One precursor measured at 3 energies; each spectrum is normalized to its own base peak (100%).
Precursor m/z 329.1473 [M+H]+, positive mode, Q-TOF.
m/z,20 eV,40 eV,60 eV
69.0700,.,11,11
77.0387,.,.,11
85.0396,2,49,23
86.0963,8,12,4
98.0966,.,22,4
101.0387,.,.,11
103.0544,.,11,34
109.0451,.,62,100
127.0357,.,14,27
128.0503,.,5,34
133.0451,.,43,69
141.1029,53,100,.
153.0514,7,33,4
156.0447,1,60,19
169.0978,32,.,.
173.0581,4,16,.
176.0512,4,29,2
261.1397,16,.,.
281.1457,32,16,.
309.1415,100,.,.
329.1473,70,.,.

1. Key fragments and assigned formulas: 309.1415 C16H19F2N2O2+; 281.1457 C15H19F2N2O+; 261.1397 C15H18FN2O+; 173.0581 C9H8F3+; 169.0978 C8H13N2O2+; 156.0447 C10H6NO+; 153.0514 C9H7F2+; 141.1029 C7H13N2O+
2. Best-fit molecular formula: C16H19F3N2O2
3. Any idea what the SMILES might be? C(F)(F)(F)C(CN1C(=O)NC(C(C)CC)C1=O)c1ccccc1
